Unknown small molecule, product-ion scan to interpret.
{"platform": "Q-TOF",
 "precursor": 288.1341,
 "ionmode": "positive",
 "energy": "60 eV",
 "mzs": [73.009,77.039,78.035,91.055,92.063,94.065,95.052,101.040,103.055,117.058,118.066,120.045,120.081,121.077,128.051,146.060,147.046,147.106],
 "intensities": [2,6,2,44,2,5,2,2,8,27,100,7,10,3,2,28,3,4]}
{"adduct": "[M+H]+", "formula": "C15H17N3O3", "smiles": "O=C1CC(c2ccc(NC(=O)C3CCC3)cc2)NC(=O)N1", "name": "N-[4-(2,6-dioxo-1,3-diazinan-4-yl)phenyl]cyclobutanecarboxamide"}
